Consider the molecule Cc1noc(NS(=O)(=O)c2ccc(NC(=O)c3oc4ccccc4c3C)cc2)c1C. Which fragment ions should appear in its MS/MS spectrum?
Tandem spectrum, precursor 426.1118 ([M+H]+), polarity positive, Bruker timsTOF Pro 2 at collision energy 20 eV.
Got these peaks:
m/e, Height [%]
113.0713, 3
156.0118, 8
159.0446, 36
250.0867, 16
266.0819, 5
294.0552, 3
314.0488, 46
426.1126, 100
